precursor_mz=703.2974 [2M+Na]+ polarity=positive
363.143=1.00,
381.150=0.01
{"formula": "C18H20N4O3", "fragments": "363.143 C18H20N4NaO3+", "instrument": "Bruker timsTOF Pro 2", "collision_energy": "20/40/60 eV combined", "ccs": "256.4"}
